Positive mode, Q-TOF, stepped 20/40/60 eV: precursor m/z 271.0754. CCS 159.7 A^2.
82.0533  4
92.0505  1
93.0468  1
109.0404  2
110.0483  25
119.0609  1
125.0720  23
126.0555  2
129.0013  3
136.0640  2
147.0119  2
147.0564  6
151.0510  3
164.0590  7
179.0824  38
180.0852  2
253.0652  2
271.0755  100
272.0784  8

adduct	[M+H]+
neutral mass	270.0674
formula	C11H14N2O4S
precursor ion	C11H15N2O4S+
groups	amide; sulfone; methoxy; pyridine
smiles	COc1ccc(NC(=O)C2CCS(=O)(=O)C2)cn1
